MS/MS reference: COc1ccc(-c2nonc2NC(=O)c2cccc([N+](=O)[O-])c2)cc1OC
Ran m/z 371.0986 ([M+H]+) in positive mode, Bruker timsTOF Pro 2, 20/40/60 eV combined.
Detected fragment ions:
76.031:11[C6H4+] 77.038:8[C6H5+] 92.050:9[C6H6N+] 95.049:6[C6H7O+] 104.026:26 120.045:7[C7H6NO+] 123.044:9[C7H7O2+] 148.040:14 149.037:7 150.019:45[C7H4NO3+] 151.031:10 163.063:48 165.055:38 175.063:6[C8H7N4O+] 191.082:10 193.074:6 204.077:9[C10H10N3O2+] 250.074:6 326.078:21 341.101:100
CCS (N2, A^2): 185.3
